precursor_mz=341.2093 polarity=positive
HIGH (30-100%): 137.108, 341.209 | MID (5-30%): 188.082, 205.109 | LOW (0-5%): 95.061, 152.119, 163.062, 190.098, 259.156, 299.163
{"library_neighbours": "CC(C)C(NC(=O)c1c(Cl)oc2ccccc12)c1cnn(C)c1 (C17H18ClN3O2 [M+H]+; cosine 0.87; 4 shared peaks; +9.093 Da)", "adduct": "[M+H]+", "formula": "C18H24N6O", "rdbe": "10", "smiles": "CC(C)C(NC(=O)c1cnc2c(cnn2C(C)C)c1)c1cnn(C)c1", "instrument": "Bruker timsTOF Pro 2", "collision_energy": "20 eV", "ccs": "199.1"}
